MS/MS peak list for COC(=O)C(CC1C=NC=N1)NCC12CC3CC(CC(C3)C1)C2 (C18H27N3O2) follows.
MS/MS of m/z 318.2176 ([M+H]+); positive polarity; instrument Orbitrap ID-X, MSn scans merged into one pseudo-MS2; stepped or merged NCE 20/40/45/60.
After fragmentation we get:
strong (>30%): 93.070 149.132 258.197 318.218
medium (5-30%): 51.023 55.054 67.054 77.039 79.054 81.070 83.060 91.054 95.049 107.085 121.101
weak (<5%): 41.039 69.070 95.060 95.085 110.071
